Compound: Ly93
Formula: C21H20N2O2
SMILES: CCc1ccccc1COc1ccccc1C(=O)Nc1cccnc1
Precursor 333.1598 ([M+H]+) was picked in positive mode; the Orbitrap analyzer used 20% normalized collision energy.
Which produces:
mz=95.060, y=10, ann=C5H7N2+ / mz=119.086, y=5, ann=C9H11+ / mz=121.040, y=100, ann=C6H5N2O+
mz=213.139, y=24 / mz=214.074, y=85, ann=C12H10N2O2+ / mz=333.160, y=40, ann=C21H21N2O2+
